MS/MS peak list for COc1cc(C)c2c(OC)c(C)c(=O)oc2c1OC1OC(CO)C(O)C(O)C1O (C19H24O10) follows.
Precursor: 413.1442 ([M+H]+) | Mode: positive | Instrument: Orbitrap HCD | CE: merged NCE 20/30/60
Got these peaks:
| m/z | Height |
| ---: | ---: |
| 177.0547 | 3 |
| 193.0495 | 6 |
| 221.0449 | 9 |
| 236.0684 | 45 |
| 251.0915 | 100 |
